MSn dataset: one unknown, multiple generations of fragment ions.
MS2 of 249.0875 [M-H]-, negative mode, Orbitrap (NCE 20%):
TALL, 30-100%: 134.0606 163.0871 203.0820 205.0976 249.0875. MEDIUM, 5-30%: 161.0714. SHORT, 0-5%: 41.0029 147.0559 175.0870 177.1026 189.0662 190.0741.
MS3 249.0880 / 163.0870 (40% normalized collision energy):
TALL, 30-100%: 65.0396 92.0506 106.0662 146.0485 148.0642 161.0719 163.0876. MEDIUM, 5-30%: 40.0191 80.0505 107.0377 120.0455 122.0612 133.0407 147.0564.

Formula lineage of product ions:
C12H13N2O4-, minus C3H2O3 gives C9H11N2O-
{"formula": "C12H14N2O4", "smiles": "CC(=O)Nc1ccc(C(=O)N(C)CC(=O)O)cc1"}
